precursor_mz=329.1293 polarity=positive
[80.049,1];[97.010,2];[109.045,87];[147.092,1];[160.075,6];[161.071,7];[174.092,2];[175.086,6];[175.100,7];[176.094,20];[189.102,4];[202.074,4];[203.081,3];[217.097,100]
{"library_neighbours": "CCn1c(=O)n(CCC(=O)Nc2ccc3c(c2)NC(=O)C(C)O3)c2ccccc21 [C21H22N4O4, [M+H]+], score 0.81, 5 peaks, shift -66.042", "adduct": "[M+H]+", "neutral_mass": "328.1223", "formula": "C18H17FN2O3", "fragments": "217.097 C12H13N2O2+, 202.074 C11H10N2O2+, 176.094 C10H12N2O+, 175.100 C11H13NO+, 175.086 C10H11N2O+, 161.071 C9H9N2O+, 160.075 C10H10NO+, 109.045 C7H6F+", "groups": "amide, lactam, benzene ring, aryl fluoride", "smiles": "CN1C(=O)CCc2cc(NC(=O)COc3ccc(F)cc3)ccc21", "name": "2-(4-fluorophenoxy)-N-(1-methyl-2-oxo-1,2,3,4-tetrahydroquinolin-6-yl)acetamide", "instrument": "Orbitrap ID-X", "collision_energy": "NCE 60"}
